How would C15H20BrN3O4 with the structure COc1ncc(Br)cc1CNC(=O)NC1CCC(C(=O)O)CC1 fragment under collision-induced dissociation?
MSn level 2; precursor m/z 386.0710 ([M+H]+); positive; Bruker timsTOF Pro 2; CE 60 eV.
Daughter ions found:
strong (>30%): 169.9601
medium (5-30%): 79.0549 81.0704 90.0345 91.0421 93.0581 126.0917 142.9494 171.9759 187.9703 199.9713
CCS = 181.3
